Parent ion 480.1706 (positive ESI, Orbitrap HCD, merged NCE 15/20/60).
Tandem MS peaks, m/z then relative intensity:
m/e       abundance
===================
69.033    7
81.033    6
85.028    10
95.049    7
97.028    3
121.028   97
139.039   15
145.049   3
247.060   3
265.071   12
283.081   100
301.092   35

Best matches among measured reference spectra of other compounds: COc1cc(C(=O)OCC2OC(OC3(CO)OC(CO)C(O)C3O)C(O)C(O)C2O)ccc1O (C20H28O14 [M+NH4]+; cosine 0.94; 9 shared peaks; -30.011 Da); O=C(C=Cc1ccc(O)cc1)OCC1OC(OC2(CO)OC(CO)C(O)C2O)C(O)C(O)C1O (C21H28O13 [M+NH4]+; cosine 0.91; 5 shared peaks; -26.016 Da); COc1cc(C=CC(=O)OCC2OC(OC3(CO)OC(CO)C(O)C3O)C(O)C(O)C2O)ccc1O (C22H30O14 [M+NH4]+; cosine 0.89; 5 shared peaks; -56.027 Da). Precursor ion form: [M+NH4]+. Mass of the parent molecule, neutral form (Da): 462.1373. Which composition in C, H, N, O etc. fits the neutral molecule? C19H26O13. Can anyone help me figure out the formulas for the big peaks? 301.092 C13H17O8+; 283.081 C13H15O7+; 265.071 C13H13O6+; 139.039 C7H7O3+; 121.028 C7H5O2+. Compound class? Organooxygen compounds / Carbohydrates and carbohydrate conjugates. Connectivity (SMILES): O=C(OCC1OC(OC2(CO)OC(CO)C(O)C2O)C(O)C(O)C1O)c1ccc(O)cc1. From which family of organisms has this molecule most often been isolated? Bignoniaceae.
